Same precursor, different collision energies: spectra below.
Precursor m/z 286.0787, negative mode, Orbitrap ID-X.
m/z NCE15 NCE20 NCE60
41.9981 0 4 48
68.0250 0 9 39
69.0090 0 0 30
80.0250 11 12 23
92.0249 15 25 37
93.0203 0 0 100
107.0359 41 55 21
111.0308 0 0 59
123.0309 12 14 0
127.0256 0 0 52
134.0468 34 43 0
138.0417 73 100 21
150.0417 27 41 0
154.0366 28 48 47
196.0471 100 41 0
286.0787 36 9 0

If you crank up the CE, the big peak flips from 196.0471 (C6H6N5O3-) to 93.0203 (C3HN4-).
{"adduct": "[M-H]-", "fragments": "196.0471 C6H6N5O3-; 154.0366 C4H4N5O2-; 150.0417 C5H4N5O-; 138.0417 C4H4N5O-; 134.0468 C5H4N5-; 123.0309 C4H3N4O-; 111.0308 C3H3N4O-; 107.0359 C4H3N4-", "formula": "C9H13N5O6", "class": "Organooxygen compounds / Carbohydrates and carbohydrate conjugates", "smiles": "Nc1ncnc(NC2OC(CO)C(O)C2O)c1[N+](=O)[O-]", "name": "Clitocine"}
